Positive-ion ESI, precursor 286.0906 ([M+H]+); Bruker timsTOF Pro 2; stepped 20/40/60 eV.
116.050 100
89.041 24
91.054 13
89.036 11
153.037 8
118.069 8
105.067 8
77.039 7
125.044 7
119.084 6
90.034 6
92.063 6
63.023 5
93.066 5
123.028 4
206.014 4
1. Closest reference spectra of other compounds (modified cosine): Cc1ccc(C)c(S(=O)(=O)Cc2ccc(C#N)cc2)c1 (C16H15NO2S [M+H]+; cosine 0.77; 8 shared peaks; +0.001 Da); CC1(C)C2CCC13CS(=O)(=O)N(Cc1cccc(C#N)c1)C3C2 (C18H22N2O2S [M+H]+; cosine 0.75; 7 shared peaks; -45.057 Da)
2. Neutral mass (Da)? 285.0823
3. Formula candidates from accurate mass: C11H10F3N5O (-1.5 ppm), C10H14F3NO5 (+3.2 ppm), C16H15NO2S (+3.4 ppm), C10H17F2NO4S (-4.6 ppm), C9H18ClFN3O2P (+8.4 ppm); 29 CHNOPSFCl formulas within 10 ppm
4. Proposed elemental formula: C16H15NO2S
5. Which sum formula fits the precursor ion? C16H16NO2S+
6. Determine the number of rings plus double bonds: 10
7. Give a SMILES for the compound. Cc1ccc(S(=O)(=O)Cc2cccc(C#N)c2)c(C)c1
